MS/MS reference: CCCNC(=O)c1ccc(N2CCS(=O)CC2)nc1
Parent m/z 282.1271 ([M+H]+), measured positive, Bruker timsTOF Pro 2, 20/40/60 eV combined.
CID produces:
m/z (Th)	Relative intensity	ion
78.034	9	C5H4N+
147.056	11	C8H7N2O+
192.113	13	C10H14N3O+
204.113	9	C11H14N3O+
206.129	34	C11H16N3O+
236.086	26	C11H14N3OS+
264.117	100	C13H18N3OS+
282.127	9	C13H20N3O2S+
Collision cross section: 169.5
